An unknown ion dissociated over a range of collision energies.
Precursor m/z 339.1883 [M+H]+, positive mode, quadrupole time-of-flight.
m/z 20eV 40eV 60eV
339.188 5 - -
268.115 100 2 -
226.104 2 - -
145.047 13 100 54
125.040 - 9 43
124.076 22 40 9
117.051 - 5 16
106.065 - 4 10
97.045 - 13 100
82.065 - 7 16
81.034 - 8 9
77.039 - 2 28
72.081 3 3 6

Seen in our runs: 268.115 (C14H16F2NO2+) tops the low-energy scan, 97.045 (C6H6F+) tops the high-energy scan.
1. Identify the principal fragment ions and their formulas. 268.115 C14H16F2NO2+; 145.047 C7H7F2O+; 125.040 C7H6FO+; 124.076 C7H10NO+; 117.051 C6H7F2+; 97.045 C6H6F+; 82.065 C5H8N+; 77.039 C6H5+
2. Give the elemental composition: C18H24F2N2O2
3. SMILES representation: Cc1ccc(C(CNC(=O)C2C3CC(F)(F)CC32)N2CCCC2)o1
